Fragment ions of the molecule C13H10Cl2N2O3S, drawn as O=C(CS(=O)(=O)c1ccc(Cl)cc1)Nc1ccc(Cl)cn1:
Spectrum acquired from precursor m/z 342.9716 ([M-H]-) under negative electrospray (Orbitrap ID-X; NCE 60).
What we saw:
214.956 999 C8H4ClO3S-
166.990 389
127.006 351
63.962 214 O2S-
197.954 167
60.975 154 CHOS-
78.985 105 CH3O2S-
150.995 99
